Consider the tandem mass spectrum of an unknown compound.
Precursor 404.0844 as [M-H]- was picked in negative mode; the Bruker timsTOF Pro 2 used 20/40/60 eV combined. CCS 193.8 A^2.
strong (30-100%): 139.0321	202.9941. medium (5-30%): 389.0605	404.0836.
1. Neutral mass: 405.0914
2. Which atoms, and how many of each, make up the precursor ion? C19H19ClN3O3S-
3. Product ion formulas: 389.0605 C18H16ClN3O3S-, 202.9941 C8H8ClO2S-, 139.0321 C8H8Cl-
4. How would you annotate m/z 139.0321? C8H8Cl-
5. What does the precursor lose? CH3 (a methyl radical) to 389.0605
6. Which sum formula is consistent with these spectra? C19H20ClN3O3S
7. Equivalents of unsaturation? 11
8. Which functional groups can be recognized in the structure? aniline nitrogen, sulfonamide, benzene ring, pyrazole, aryl chloride
9. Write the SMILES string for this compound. Cc1cc(S(=O)(=O)Nc2c(C)n(C)n(-c3ccccc3)c2=O)c(C)cc1Cl
